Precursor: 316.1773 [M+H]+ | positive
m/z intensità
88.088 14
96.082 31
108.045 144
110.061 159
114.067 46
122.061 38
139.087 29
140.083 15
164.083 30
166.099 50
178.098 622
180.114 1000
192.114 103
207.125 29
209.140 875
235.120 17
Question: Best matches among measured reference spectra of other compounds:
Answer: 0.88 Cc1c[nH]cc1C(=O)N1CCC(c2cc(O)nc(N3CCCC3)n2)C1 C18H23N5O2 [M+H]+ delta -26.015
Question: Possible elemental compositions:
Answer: C16H21N5O2 (+1.6 ppm), C13H22FN5O3 (-2.0 ppm), C10H23F2N5O4 (-5.7 ppm), C13H25N5O2S (-9.1 ppm); 24 CHNOPSFCl formulas within 10 ppm
Question: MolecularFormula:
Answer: C16H21N5O2
Question: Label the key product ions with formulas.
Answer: 209.140 C10H17N4O+; 192.114 C10H14N3O+; 180.114 C9H14N3O+; 178.098 C9H12N3O+; 166.099 C8H12N3O+; 122.061 C7H8NO+; 110.061 C6H8NO+; 108.045 C6H6NO+
Question: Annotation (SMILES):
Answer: Cc1cc[nH]c1C(=O)N1CCC(c2cc(O)nc(N(C)C)n2)C1
Question: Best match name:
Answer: 2-(dimethylamino)-6-[1-(3-methyl-1H-pyrrole-2-carbonyl)pyrrolidin-3-yl]pyrimidin-4-ol
Question: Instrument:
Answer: Bruker timsTOF Pro 2
Question: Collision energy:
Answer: 40 eV
Question: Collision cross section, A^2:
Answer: 172.8
